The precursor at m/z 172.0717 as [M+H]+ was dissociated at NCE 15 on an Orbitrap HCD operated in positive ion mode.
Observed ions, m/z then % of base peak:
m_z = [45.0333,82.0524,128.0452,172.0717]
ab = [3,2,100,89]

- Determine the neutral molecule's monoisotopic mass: 171.0644
- Anyone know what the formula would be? C6H9N3O3
- Major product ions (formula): 128.0452 C4H6N3O2+; 45.0333 C2H5O+
- What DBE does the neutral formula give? 4
- Functional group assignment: alcohol; nitro; imidazole
- Output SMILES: Cc1ncc([N+](=O)[O-])n1CCO
- What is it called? metronidazole
